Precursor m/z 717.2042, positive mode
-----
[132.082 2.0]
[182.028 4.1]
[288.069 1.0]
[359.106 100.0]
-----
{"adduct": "[2M+H]+", "formula": "C18H18N2O4S", "fragments": "182.028 C8H8NO2S+", "smiles": "CC(=O)NCc1ccc(C(=O)N2Cc3ccccc3CC2C(=O)O)s1", "instrument": "Bruker timsTOF Pro 2", "collision_energy": "20 eV", "ccs": "260.3"}
